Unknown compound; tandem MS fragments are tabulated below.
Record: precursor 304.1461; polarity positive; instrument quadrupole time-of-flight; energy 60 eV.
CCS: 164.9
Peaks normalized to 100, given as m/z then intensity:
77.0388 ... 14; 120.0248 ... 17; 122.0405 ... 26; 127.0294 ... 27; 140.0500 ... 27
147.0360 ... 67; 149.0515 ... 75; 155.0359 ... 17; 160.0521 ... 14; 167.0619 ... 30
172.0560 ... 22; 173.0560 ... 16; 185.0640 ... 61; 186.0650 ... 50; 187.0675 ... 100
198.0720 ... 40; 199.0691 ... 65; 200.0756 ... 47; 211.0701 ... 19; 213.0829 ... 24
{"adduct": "[M+H]+", "precursor_ion": "C16H19FN3O2+", "formula": "C16H18FN3O2", "rdbe": "9", "name": "(3aR,7aR)-2-(2-cyano-3-fluorophenyl)-N-methyl-octahydropyrano[3,4-c]pyrrole-7a-carboxamide", "smiles": "CNC(=O)C12CCOCC1CN(c1cccc(F)c1C#N)C2"}
